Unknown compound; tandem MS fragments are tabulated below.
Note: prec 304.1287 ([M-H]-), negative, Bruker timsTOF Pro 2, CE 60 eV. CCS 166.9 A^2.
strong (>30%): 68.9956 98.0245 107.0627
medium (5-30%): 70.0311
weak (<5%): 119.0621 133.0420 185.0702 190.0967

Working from [M-H]-: M = 304.1287 + 1.0073 = 305.1360 Da.
Got 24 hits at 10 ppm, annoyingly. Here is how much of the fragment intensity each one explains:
C10H19F4N3O3 -0.9 ppm, 85%
C11H23F3NO3P -2.6 ppm, 85%
C13H18F3N3O2 +2.8 ppm, 99%
C10H22F3N3O2S -8.2 ppm, 84%
Assigned: C13H18F3N3O2; ppm error +2.8; rings + double bonds 5.
Explaining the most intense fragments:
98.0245 C4H4NO2-, loss of C9H13F3N2
70.0311 C3H4NO-, loss of C10H13F3N2O
68.9956 CF3-, loss of C12H17N3O2
These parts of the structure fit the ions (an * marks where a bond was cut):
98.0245 *C(=O)NCC(*)(C)O
70.0311 *NCC(*)(C)O
68.9956 *C(F)(F)F
Our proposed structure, Cc1ncc(C(=O)NCC(C)(O)C(F)(F)F)c(C(C)C)n1, matches the formula C13H18F3N3O2.
